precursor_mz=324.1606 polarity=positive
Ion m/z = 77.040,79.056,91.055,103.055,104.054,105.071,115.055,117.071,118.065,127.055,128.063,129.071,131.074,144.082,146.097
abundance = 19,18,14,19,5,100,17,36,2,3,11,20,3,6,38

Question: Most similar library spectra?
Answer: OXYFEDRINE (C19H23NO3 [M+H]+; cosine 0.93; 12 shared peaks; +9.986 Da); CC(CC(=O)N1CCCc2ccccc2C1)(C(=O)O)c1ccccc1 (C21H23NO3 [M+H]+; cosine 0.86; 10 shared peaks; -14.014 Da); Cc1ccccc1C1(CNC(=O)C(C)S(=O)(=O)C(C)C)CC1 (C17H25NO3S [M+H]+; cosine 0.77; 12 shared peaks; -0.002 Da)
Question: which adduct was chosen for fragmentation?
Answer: [M+H]+
Question: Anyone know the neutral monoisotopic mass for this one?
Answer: 323.1521
Question: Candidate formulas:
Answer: C13H27ClN3O2P (+1.2 ppm), C20H21NO3 (+3.7 ppm), C8H21F4N7S (+5.6 ppm), C15H22ClN5O (+6.3 ppm); 31 CHNOPSFCl formulas within 10 ppm
Question: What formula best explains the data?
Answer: C20H21NO3
Question: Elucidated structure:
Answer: Cc1cccc(CC(=O)N2CCC(C(=O)O)(c3ccccc3)C2)c1
Question: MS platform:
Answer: Bruker timsTOF Pro 2
Question: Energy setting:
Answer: 60 eV
Question: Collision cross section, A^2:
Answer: 180.4
